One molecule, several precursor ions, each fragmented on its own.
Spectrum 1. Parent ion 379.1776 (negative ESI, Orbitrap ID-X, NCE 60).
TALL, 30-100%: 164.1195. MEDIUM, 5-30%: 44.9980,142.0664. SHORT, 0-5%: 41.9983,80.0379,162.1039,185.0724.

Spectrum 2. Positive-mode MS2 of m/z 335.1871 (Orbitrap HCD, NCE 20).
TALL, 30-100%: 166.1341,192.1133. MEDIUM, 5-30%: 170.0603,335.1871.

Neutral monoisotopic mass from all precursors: 334.1794 from 379.1776 as [M+HCOO]-; 334.1798 from 335.1871 as [M+H]+.
FORMULA	C20H22N4O
FRAGMENTS	from the [M+HCOO]- precursor, 164.1195 C9H14N3-, 142.0664 C10H8N-, 80.0379 C4H4N2-, 41.9983 CNO-
SMILES	O=C(c1ccc(-c2ccccc2)[nH]1)N1CCC(Cc2ncc[nH]2)CC1
